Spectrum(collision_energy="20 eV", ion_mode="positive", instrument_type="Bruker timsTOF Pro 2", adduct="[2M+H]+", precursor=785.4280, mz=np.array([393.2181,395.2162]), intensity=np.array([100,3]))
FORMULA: C24H28N2O3
